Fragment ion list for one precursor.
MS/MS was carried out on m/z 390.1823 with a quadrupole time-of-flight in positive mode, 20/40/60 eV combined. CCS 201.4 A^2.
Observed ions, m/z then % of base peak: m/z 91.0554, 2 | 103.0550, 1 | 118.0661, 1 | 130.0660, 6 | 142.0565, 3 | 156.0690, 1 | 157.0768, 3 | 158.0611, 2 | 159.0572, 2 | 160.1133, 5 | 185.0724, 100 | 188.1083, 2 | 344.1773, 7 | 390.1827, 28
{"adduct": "[M+H]+", "formula": "C23H23N3O3", "smiles": "Cc1ccccc1-n1cc(C(=O)N2CCC(C(=O)O)(c3ccccc3)CC2)cn1"}
